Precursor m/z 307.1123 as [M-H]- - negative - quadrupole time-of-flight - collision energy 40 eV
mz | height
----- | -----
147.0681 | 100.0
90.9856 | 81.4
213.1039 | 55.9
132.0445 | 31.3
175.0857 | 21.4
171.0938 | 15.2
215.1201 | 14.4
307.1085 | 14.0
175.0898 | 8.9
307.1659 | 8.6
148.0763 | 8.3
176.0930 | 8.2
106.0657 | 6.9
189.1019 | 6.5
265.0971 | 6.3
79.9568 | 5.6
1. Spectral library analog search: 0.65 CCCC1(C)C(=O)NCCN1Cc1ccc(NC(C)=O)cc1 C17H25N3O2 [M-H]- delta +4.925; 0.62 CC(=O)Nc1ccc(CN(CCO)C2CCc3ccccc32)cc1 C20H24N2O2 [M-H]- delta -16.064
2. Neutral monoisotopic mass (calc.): 308.1195
3. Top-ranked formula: C15H20N2O3S
4. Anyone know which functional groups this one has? amide; sulfone; tertiary amine; benzene ring; pyrrolidine
5. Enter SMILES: CC(=O)Nc1cccc(CN2CC3CCS(=O)(=O)C3C2)c1
